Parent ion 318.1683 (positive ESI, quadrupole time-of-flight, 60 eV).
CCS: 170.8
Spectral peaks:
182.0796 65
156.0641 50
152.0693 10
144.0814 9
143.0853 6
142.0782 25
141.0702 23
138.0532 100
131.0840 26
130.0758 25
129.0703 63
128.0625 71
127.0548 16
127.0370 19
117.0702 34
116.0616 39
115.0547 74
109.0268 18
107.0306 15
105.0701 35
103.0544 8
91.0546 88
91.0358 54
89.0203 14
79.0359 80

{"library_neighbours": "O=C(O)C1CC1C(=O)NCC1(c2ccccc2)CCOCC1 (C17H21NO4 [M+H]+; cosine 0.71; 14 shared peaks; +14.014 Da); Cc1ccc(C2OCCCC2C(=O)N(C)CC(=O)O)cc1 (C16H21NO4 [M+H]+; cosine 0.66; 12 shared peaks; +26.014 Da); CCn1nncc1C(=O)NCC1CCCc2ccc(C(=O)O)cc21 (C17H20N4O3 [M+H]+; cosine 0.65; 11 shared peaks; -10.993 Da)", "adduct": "[M+H]+", "candidate_formulas": "C9H22F3N7S (+0.2 ppm), C12H24N5O3P (-2.1 ppm), C16H22F3NO2 (+2.4 ppm), C19H21F2NO (+6.0 ppm), C15H24FNO5 (-8.9 ppm); 28 CHNOPSFCl formulas within 10 ppm", "formula": "C16H22F3NO2", "fragments": "138.0532 C5H7F3N+; 91.0546 C7H7+; 79.0359 C3H5F2+", "smiles": "CC(O)(CN1CCC(c2ccccc2CO)CC1)C(F)(F)F"}
